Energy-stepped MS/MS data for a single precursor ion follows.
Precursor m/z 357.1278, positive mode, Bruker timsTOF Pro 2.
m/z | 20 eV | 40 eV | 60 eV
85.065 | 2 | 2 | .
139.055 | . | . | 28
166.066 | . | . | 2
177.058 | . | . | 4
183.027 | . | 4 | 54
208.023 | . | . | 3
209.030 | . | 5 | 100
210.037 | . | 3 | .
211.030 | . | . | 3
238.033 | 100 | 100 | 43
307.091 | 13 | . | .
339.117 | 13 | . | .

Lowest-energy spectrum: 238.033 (C14H8NOS+) on top. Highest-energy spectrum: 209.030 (C13H7NS+) on top.
1. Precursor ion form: [M+H]+
2. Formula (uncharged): C19H20N2O3S
3. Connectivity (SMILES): N#Cc1ccccc1Sc1ccccc1C(=O)NCC(C)(O)COC
